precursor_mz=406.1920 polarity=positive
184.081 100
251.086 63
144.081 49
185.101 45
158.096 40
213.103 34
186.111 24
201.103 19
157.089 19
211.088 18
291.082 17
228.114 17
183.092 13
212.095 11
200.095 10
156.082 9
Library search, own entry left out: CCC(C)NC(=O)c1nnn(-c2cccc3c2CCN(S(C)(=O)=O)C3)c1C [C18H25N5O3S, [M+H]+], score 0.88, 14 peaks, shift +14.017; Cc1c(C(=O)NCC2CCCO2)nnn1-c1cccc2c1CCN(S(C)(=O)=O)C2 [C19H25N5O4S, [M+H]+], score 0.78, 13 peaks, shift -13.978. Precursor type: [M+H]+. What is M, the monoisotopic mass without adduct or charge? 405.1835. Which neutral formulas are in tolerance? C19H27N5O3S (+3.1 ppm), C13H30Cl2FN7O2 (+6.2 ppm), C19H30ClF2N3S (+7.5 ppm); 103 CHNOPSFCl formulas within 10 ppm. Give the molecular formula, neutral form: C19H27N5O3S. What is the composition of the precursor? C19H28N5O3S+. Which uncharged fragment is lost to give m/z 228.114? C6H14N2O2S. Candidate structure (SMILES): CCC(CC)NC(=O)c1nnn(-c2cccc3c2CCN(S(C)(=O)=O)C3)c1C. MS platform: Bruker timsTOF Pro 2. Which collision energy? 40 eV. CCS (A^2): 199.3.
